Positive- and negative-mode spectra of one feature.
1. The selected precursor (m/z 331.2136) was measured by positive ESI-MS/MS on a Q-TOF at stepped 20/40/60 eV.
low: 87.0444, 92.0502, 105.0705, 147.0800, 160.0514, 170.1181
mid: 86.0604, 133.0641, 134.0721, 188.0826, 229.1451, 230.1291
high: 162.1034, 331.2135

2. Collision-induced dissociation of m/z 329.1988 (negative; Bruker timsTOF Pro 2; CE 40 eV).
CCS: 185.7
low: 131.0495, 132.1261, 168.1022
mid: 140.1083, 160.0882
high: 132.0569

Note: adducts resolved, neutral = 330.2063 from 331.2136 as [M+H]+; 330.2061 from 329.1988 as [M-H]-.
1. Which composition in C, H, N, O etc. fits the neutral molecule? C18H26N4O2
2. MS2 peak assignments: from the [M-H]- precursor, 160.0882 C9H10N3-; 140.1083 C8H14NO-; 132.0569 C7H6N3-
3. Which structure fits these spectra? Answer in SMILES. CCn1c(NC(=O)CCCNC(=O)C(C)(C)C)nc2ccccc21
